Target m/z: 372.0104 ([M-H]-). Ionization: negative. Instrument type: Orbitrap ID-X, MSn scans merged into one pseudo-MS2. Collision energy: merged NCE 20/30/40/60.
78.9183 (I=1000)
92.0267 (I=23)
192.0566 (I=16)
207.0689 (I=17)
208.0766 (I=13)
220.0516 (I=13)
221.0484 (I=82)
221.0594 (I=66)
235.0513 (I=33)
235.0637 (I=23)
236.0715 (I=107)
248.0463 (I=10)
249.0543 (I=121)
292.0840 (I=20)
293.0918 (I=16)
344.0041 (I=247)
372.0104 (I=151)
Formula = C15H12BrN5O2
Fragments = 78.9183 Br-
Diagnostic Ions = 78.9183 = bromide
Smiles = COc1ccc(Br)c(C(=O)Nc2cccc(-c3nn[nH]n3)c2)c1
